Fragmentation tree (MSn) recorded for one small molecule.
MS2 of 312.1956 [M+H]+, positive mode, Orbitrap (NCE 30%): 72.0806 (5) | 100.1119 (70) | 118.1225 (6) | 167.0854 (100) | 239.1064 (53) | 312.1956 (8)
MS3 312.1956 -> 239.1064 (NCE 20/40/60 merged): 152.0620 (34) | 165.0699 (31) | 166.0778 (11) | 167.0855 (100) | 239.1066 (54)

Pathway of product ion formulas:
C20H26NO2+ -(C4H11N)-> C16H15O2+
formula	C20H25NO2
smiles	CCN(CC)CCOC(=O)C(c1ccccc1)c1ccccc1
name	adiphenine
